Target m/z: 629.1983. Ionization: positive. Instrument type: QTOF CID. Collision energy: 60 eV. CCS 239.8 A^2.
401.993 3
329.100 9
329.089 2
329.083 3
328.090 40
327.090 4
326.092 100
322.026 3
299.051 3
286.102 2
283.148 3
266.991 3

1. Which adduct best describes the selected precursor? [2M+Na]+
2. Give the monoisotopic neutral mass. 303.1037
3. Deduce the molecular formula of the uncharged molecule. C14H19ClFNO3
